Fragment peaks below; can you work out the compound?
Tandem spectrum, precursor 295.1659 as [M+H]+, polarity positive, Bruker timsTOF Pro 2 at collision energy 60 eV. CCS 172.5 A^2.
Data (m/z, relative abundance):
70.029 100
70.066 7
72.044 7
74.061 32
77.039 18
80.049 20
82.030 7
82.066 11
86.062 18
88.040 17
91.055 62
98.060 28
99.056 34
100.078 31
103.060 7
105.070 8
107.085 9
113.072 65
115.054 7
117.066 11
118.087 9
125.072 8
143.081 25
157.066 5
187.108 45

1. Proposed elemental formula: C15H22N2O4
2. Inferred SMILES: Cc1ccc(OCCNC(=O)N2CCOC(CO)C2)cc1
